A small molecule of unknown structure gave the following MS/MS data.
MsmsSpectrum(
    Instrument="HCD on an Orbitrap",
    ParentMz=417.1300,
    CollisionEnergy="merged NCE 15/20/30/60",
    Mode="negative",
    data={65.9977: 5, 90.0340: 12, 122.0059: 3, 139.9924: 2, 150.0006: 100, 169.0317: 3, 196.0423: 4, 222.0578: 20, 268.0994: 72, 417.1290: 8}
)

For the [M-H]- case the neutral comes to 417.1300 + 1.0073 = 418.1373 Da.
At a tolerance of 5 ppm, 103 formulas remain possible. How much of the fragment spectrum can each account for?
C18H24F2N2O5S -0.3 ppm, 100%
C14H23FN8O2S2 +0.8 ppm, 100%
C21H26N2O3S2 -2.9 ppm, 100%
Parsimony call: C21H26N2O3S2 (-2.9 ppm, RDBE 10) beats C18H24F2N2O5S, which covers the fragments equally but needs more heteroatom kinds.
Subformula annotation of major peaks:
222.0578 C11H12NO2S-, loss of C10H13NOS
196.0423 C9H10NO2S-, loss of C12H15NOS
150.0006 C7H4NOS-, loss of C14H21NO2S
Fragment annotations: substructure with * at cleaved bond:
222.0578 *Nc1sc2c(c1C(*)=O)CC(C)(CC)OC2
Assigned: ethyl 2-(benzylcarbamothioylamino)-5-ethyl-5-methyl-4,7-dihydrothieno[2,3-c]pyran-3-carboxylate / C21H26N2O3S2 / CCOC(=O)c1c(NC(=S)NCc2ccccc2)sc2c1CC(C)(CC)OC2
